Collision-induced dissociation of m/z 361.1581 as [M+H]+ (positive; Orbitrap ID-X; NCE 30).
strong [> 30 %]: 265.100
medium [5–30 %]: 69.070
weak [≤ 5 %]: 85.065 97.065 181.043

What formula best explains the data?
C19H24N2O3S
Which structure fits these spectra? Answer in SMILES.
COc1ccc2sc(N(CC3CCCO3)C(=O)C3CCCC3)nc2c1
